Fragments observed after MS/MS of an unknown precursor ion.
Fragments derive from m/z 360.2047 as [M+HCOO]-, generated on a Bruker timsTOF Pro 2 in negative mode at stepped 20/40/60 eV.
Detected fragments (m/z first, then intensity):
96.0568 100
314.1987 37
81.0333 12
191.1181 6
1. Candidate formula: C17H25N5O
2. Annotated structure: CCc1nncn1CCNC(=O)NCc1c(C)cc(C)cc1C
3. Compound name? 3-[2-(3-ethyl-4H-1,2,4-triazol-4-yl)ethyl]-1-[(2,4,6-trimethylphenyl)methyl]urea
